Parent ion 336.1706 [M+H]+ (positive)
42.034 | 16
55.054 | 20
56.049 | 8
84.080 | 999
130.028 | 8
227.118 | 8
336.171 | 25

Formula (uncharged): C20H21N3O2. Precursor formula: C20H22N3O2+. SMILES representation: C(c1nc(-c2ccc(OCc3ccccc3)cc2)no1)N1CCCC1. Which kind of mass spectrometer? Orbitrap ID-X. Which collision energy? merged NCE 15/20/60.
